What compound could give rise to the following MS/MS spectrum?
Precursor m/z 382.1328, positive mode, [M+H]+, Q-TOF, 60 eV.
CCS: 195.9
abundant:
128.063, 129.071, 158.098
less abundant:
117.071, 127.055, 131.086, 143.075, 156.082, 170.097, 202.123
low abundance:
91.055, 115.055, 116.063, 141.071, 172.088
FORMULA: C21H20ClN3O2
SMILES: Clc1ccc(-c2noc(CN3CCOC4(CCc5ccccc54)C3)n2)cc1
NAME: 4'-{[3-(4-chlorophenyl)-1,2,4-oxadiazol-5-yl]methyl}-2,3-dihydrospiro[indene-1,2'-morpholine]
